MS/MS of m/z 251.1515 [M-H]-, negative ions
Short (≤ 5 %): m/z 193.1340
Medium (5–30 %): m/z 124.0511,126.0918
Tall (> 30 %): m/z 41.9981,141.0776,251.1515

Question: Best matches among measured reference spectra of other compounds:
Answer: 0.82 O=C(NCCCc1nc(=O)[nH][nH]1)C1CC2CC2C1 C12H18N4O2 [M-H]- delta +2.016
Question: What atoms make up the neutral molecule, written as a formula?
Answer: C12H20N4O2
Question: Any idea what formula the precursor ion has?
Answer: C12H19N4O2-
Question: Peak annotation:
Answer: 141.0776 C5H9N4O-, 126.0918 C7H12NO-, 124.0511 C5H6N3O-, 41.9981 CNO-
Question: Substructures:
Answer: amide
Question: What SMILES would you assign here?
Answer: O=C(NCCCc1n[nH]c(=O)[nH]1)C1CCCCC1
Question: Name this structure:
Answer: N-[3-(5-oxo-2,5-dihydro-1H-1,2,4-triazol-3-yl)propyl]cyclohexanecarboxamide
Question: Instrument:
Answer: Orbitrap ID-X
Question: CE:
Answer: stepped or merged NCE 20/45/60
